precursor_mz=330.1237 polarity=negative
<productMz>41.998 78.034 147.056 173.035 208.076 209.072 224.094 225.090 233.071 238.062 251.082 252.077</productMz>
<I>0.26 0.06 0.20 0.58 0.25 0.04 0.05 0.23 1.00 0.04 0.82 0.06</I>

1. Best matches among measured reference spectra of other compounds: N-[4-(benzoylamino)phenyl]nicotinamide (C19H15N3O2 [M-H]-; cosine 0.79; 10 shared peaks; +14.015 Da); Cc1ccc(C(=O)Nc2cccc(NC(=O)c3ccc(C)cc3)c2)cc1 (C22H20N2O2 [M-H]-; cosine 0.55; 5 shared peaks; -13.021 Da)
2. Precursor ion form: [M-H]-
3. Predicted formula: C20H17N3O2
4. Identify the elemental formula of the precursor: C20H16N3O2-
5. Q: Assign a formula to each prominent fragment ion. 251.082 C15H11N2O2-; 233.071 C15H9N2O-; 173.035 C9H5N2O2-
6. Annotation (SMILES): Cc1cc(NC(=O)c2ccncc2)ccc1NC(=O)c1ccccc1
7. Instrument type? Orbitrap ID-X
8. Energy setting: NCE 60%
